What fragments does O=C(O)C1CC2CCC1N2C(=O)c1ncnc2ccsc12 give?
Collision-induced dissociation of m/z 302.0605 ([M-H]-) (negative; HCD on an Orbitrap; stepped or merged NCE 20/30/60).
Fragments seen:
81.976 (I=0.10)
107.991 (I=0.24)
135.002 (I=1.00) C6H3N2S-
153.012 (I=0.04)
190.020 (I=0.10) C9H6N2OS-
230.075 (I=0.06) C12H12N3S-
258.070 (I=0.05) C13H12N3OS-
302.060 (I=0.96) C14H12N3O3S-
